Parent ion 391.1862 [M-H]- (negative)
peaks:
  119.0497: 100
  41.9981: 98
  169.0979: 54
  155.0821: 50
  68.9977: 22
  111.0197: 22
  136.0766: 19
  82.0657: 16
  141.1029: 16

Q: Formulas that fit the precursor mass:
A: C18H30F2N2O3S (-2.7 ppm), C20H28N2O6 (-3.2 ppm), C13H28N8O4S (-5.0 ppm); 45 CHNOPSFCl formulas within 5 ppm
Q: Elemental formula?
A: C20H28N2O6
Q: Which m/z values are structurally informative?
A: 41.9981 = cyanate
Q: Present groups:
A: ester; amide; phenol; benzene ring; epoxide
Q: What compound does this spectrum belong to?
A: JPM-OEt
Q: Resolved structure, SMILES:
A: c1cc(O)ccc1CCNC(=O)C(CC(C)C)NC(=O)C1OC1C(=O)OCC
Q: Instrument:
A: Orbitrap ID-X
Q: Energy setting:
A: NCE 60
